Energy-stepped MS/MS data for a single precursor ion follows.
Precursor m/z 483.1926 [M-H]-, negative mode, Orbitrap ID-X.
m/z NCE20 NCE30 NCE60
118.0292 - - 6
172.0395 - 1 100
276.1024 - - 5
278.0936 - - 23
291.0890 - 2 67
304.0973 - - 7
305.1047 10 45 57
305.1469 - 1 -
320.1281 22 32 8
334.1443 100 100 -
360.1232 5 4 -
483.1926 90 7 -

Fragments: 334.1443 C21H20NO3-; 320.1281 C20H18NO3-; 305.1047 C19H15NO3-; 291.0890 C18H13NO3-
Formula: C29H28N2O5
Smiles: CCOc1ccc2c(c1)c(=O)c(C(=O)c1ccc(CC)cc1)cn2CC(=O)Nc1ccccc1OC
